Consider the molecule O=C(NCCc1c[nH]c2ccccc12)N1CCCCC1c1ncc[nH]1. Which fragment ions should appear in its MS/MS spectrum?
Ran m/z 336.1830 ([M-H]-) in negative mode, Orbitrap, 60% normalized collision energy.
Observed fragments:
41.998 16
67.030 19
106.053 2
148.087 9
150.103 100
